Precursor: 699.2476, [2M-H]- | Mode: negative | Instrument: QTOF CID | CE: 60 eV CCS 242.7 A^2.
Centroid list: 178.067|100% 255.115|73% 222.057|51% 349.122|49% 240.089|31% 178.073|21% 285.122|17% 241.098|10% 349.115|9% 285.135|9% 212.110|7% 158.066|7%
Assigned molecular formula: C17H19FN2O5. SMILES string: O=C(O)CC1CN(C(=O)c2cc(N3CCCC3=O)ccc2F)CCO1.
